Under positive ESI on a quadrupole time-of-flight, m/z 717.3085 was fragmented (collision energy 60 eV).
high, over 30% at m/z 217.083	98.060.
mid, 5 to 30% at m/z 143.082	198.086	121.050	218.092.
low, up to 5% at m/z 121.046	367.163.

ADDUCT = [2M+H]+
FORMULA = C20H20F2N2O2
SMILES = C1CC(C(=O)NC(Cc2cccc(F)c2)c2cccc(F)c2)N(C)C1=O
